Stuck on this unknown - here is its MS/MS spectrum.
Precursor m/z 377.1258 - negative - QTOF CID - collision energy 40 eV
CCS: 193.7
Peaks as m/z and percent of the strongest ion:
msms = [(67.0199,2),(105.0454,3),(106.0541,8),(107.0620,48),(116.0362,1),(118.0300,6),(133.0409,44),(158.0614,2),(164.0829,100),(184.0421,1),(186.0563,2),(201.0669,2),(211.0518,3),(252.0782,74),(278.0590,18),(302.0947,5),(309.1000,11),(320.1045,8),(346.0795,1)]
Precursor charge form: [M-H]-. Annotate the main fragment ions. 252.0782 C14H10N3O2-, 164.0829 C8H10N3O-, 107.0620 C6H7N2-. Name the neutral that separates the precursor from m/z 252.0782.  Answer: C6H7NO2. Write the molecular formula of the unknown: C20H18N4O4. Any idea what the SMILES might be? CNC(=O)Nc1ccc(NC(=O)c2ccccc2NC(=O)c2ccco2)cc1.
